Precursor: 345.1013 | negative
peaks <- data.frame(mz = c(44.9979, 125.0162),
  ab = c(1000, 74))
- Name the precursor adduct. [M+HCOO]-
- What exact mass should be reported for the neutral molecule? 300.1029
- Top-ranked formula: C17H17ClN2O
- Top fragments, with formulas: 125.0162 C7H6Cl-
- SMILES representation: O=C(Cc1ccc(Cl)cc1)NCc1cncc(C2CC2)c1
- Chemical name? 2-(4-chlorophenyl)-N-[(5-cyclopropylpyridin-3-yl)methyl]acetamide
- Which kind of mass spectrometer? Orbitrap ID-X
- Which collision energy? NCE 60%
